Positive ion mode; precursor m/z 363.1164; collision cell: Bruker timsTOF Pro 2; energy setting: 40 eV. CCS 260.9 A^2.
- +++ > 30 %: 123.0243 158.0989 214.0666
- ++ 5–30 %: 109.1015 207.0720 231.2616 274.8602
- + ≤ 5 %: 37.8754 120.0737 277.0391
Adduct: [M+H]+
Neutral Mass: 362.1100
Candidate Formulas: C10H23FN4O5S2 (-0.7 ppm), C18H19FN2O3S (-2.5 ppm), C13H23ClN6S2 (-6.3 ppm), C12H25F2N2O2PS2 (+7.8 ppm); 120 CHNOPSFCl formulas within 10 ppm
Formula: C18H19FN2O3S
Rdbe: 10
Smiles: O=C(Nc1ccc(S(=O)(=O)NC2CCCC2)cc1)c1ccccc1F
